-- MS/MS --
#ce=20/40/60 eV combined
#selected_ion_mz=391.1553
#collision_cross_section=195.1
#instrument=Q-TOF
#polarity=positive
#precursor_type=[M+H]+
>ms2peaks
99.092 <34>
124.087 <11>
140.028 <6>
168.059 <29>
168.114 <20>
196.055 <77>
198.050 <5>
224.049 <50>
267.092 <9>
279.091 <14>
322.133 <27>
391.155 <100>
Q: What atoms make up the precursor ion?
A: C17H23N6O3S+
Q: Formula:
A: C17H22N6O3S
Q: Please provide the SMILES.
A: O=C(Cc1csc(N2CCCNC2=O)n1)N1CCN(Cc2ccon2)CC1
